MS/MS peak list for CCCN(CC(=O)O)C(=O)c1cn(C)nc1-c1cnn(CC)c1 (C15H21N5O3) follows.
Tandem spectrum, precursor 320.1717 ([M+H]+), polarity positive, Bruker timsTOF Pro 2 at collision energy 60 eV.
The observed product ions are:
Medium (5-30%) at m/z 93.0449	105.0447	106.0404	119.0606	134.0352	157.0513	162.0661	203.0933.
Tall (>30%) at m/z 120.0559	134.0715	148.0511	175.0619.
